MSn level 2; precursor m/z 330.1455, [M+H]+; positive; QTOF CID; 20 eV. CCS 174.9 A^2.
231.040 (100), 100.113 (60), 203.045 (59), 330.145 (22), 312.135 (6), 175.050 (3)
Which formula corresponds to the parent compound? C17H19N3O4
Can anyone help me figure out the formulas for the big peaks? 312.135 C17H18N3O3+, 231.040 C11H7N2O4+, 203.045 C10H7N2O3+, 100.113 C6H14N+
Name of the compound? 3-[2-(azepan-1-yl)-2-oxoethyl]-4-oxo-3,4-dihydrophthalazine-1-carboxylic acid
Proposed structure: O=C(O)c1nn(CC(=O)N2CCCCCC2)c(=O)c2ccccc12
